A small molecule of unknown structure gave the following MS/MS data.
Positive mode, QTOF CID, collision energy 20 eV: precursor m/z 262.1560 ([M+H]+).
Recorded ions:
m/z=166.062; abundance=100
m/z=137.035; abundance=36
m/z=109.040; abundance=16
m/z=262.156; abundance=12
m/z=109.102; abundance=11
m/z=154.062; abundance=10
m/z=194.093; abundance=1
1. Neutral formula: C14H19N3O2
2. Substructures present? amide, methoxy
3. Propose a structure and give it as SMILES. COc1cncc(C(=O)N2CC(C)(C)C2C2CC2)n1
